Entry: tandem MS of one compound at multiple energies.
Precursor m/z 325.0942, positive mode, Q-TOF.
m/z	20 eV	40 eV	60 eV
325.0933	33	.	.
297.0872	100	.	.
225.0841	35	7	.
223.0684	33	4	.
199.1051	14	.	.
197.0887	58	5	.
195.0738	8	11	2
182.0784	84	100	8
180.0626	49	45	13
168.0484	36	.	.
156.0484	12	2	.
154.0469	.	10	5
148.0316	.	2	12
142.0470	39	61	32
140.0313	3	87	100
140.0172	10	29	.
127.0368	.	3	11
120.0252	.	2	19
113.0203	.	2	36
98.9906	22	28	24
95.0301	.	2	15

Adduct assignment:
[M+H]+
Note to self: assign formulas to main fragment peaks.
225.0841 C11H11F2N2O+, 223.0684 C11H9F2N2O+, 199.1051 C10H13F2N2+, 197.0887 C10H11F2N2+, 195.0738 C10H9F2N2+, 182.0784 C10H10F2N+, 180.0626 C10H8F2N+, 154.0469 C8H6F2N+
Formula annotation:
C14H14F2N4OS
Canonical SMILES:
Cc1nnsc1C(=O)NC1CCN(c2ccc(F)cc2F)C1
